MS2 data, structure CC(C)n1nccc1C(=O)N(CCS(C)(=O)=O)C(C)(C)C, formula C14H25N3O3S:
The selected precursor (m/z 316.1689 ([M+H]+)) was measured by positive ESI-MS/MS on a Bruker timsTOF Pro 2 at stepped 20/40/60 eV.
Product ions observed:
high [over 30%] | 95.024 [C4H3N2O+] / 218.060 [C7H12N3O3S+] / 316.170 [C14H26N3O3S+]
mid [5 to 30%] | 78.985 [CH3O2S+] / 107.017 [C3H7O2S+] / 124.043 [C3H10NO2S+] / 137.072 [C7H9N2O+] / 138.068 / 200.050 [C7H10N3O2S+] / 260.108 [C10H18N3O3S+]
